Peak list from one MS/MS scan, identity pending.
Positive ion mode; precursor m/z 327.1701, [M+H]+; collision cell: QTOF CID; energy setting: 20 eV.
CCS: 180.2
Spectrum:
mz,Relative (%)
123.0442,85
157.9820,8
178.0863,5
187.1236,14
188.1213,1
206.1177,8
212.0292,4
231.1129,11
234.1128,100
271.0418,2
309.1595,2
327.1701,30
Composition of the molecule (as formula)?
C19H22N2O3
Tentative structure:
c1(C(=O)N2CCCC(C(=O)Nc3ccccc3)C2)cc(C)oc1C
